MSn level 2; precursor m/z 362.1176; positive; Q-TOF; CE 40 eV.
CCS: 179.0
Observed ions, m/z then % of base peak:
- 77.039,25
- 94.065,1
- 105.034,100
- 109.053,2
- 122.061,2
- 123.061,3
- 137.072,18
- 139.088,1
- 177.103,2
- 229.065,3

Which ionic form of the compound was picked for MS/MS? [M+H]+
Candidate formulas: C17H19N3O4S (+1.9 ppm), C23H14F3N (+6.9 ppm), C9H18ClF2N7O4 (+7.3 ppm), C21H11N7 (+7.6 ppm); 95 CHNOPSFCl formulas within 10 ppm
Neutral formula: C17H19N3O4S
Note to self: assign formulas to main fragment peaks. 137.072 C7H9N2O+; 105.034 C7H5O+; 77.039 C6H5+
Elucidated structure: COc1cc(CNS(=O)(=O)C2CN(C(=O)c3ccccc3)C2)ccn1
Compound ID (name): 1-benzoyl-N-[(2-methoxypyridin-4-yl)methyl]azetidine-3-sulfonamide
